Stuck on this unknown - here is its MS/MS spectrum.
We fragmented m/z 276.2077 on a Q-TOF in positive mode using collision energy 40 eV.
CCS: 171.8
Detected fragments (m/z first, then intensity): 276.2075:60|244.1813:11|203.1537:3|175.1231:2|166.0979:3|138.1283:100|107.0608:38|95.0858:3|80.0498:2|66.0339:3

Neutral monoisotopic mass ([M+H]+): 276.2077 - 1.0073 = 275.2004 Da
Even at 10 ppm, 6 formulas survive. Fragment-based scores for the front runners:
C13H26FN3O2 -1.8 ppm, 69%
C16H25N3O +2.4 ppm, 100%
C14H30NO2P -3.6 ppm, 62%
C9H22FN9 +8.0 ppm, 69%
C13H29N3OS -9.8 ppm, 62%
Assigning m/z 244.1813 as C15H22N3+ works for C16H25N3O; the same peak has no subformula in C9H22FN9.
Going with C16H25N3O here - most fragments fit it, +2.4 ppm off, RDBE 6.
Peak-by-peak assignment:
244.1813 C15H22N3+, loss of methanol (CH4O)
138.1283 C9H16N+, loss of C7H10N2O
107.0608 C6H7N2+, loss of C10H19NO
95.0858 C7H11+, loss of C9H15N3O
66.0339 C4H4N+, loss of C12H22N2O
Q: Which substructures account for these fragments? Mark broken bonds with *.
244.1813 *Cc1nc(C)cc(N2CCC3(CCCCC3)C2)n1
138.1283 *N1CCC2(CCCCC2)C1
107.0608 *Cc1nc(*)cc(C)n1
Taken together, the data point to COCc1nc(C)cc(N2CCC3(CCCCC3)C2)n1 (C16H25N3O).
